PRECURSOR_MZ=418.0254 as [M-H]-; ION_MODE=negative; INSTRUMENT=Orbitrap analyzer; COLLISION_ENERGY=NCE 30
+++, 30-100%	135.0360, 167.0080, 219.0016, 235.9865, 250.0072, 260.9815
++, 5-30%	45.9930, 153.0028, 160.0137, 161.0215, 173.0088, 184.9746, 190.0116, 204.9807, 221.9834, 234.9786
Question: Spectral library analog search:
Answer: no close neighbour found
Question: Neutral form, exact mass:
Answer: 419.0311
Question: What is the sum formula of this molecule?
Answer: C14H9F4N5O4S
Question: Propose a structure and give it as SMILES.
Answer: O=[N+]([O-])c1cc(C(F)(F)F)cc([N+](=O)[O-])c1NNC(=S)Nc1ccc(F)cc1
